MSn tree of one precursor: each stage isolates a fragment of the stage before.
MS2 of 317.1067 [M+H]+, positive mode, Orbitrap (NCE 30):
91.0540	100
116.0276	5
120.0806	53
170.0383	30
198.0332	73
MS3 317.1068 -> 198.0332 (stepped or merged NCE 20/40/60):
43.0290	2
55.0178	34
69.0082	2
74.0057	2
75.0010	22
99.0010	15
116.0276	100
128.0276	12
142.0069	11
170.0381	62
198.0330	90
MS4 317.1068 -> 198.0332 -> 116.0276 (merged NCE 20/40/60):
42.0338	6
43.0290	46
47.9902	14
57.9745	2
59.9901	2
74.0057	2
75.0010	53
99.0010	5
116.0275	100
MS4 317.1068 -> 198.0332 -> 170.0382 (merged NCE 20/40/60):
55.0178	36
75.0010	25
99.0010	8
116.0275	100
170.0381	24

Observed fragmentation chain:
C15H17N4O2S+ -(C8H9N)-> C7H8N3O2S+ -(C4H2O2)-> C3H6N3S+
C15H17N4O2S+ -(C8H9N)-> C7H8N3O2S+ -(CO)-> C6H8N3OS+
From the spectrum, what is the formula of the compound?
C15H16N4O2S
Output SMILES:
Cc1nnc(NC(=O)C2CC(=O)N(Cc3ccccc3)C2)s1
Compound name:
1-benzyl-N-(5-methyl-1,3,4-thiadiazol-2-yl)-5-oxo-3-pyrrolidinecarboxamide
